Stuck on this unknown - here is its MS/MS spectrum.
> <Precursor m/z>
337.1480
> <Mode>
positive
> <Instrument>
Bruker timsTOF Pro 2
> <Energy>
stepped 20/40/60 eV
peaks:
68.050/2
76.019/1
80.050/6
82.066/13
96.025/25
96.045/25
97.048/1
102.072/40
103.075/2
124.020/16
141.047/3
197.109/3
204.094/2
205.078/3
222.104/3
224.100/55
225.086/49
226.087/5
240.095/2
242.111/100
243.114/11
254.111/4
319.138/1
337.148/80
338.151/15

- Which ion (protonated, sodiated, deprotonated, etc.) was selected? [M+H]+
- What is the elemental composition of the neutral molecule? C16H18F2N4O2
- Substructures: amide, tertiary amine, pyridine, pyrrolidine, aryl fluoride
- Structure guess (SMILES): Cc1oncc1CN1CC(F)CC1CNC(=O)c1ccc(F)cn1
